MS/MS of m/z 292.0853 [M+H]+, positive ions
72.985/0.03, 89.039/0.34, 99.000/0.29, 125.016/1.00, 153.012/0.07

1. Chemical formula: C14H14ClN3O2
2. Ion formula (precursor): C14H15ClN3O2+
3. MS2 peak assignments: 153.012 C8H6ClO+; 125.016 C7H6Cl+; 89.039 C7H5+
4. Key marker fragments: 125.016 = chlorobenzyl
5. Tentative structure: Cc1cc(Cl)cc(C(=O)NCc2nnc(C3CC3)o2)c1
6. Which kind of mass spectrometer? Bruker timsTOF Pro 2
7. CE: 60 eV
8. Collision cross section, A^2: 172.7
